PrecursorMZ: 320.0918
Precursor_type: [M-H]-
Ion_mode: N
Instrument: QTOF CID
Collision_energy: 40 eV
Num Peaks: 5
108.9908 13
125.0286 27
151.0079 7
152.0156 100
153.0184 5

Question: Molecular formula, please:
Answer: C14H15F4NO3
Question: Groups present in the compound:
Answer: amide; benzene ring; trifluoromethyl; aryl fluoride
Question: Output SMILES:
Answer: C(C(=O)Nc1cc(F)ccc1OCC1CCCO1)C(F)(F)F
